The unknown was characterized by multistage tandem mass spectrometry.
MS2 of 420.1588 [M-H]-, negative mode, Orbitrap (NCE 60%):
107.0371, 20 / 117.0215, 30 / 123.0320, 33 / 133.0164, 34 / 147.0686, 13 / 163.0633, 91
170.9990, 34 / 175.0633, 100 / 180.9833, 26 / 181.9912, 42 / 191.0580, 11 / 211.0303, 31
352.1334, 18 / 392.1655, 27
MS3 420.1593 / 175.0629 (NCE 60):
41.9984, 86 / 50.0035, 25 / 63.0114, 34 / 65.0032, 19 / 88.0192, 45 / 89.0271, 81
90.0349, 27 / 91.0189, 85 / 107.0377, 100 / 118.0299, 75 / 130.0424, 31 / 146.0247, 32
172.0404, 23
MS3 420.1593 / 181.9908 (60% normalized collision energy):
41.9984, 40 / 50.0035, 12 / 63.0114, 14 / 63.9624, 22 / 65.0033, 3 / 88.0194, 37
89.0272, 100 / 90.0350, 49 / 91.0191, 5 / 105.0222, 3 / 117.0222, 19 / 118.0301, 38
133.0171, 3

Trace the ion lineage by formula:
C20H26N3O5S-, minus C10H17N2O3S gives C10H9NO2-
C20H26N3O5S-, minus C13H22N2O2 gives C7H4NO3S-
Question: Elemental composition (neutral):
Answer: C20H27N3O5S
Question: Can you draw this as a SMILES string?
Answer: CCC1Oc2ccc(S(=O)(=O)N3CCC(C(=O)N4CCCC4)CC3)cc2NC1=O
Question: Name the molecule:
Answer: 2-ETHYL-6-{[4-(PYRROLIDINE-1-CARBONYL)PIPERIDIN-1-YL]SULFONYL}-3,4-DIHYDRO-2H-1,4-BENZOXAZIN-3-ONE
